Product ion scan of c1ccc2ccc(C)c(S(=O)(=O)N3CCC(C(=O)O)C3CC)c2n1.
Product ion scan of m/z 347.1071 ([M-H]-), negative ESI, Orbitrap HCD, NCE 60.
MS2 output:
# +++ (>30%)
142.0655 [C10H8N-]	64.9697 [HO2S-]	63.9619 [O2S-]
# ++ (5-30%)
206.0274 [C10H8NO2S-]	157.0764	128.0500 [C9H6N-]	91.9806 [CH2NO2S-]
# + (<5%)
188.0170 [C10H6NOS-]	158.0606	144.0448	96.0813 [C6H10N-]
